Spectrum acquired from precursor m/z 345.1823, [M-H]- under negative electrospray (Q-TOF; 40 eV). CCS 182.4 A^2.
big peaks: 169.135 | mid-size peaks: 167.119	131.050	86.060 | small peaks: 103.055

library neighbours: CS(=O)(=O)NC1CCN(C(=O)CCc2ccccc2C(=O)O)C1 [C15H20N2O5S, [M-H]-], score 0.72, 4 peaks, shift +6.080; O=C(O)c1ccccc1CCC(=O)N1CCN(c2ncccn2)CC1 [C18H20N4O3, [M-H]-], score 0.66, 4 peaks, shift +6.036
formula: C19H26N2O4
precursor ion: C19H25N2O4-
fragments: 169.135 C9H17N2O-; 167.119 C9H15N2O-; 86.060 C4H8NO-
smiles: CC(C)C(=O)NC1CCCN(C(=O)CCc2ccccc2C(=O)O)C1
